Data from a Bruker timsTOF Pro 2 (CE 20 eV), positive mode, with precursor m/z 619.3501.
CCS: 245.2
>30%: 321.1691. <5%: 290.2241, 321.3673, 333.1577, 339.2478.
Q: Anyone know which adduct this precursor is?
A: [2M+Na]+
Q: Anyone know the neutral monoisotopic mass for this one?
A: 298.1794
Q: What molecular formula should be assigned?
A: C17H22N4O
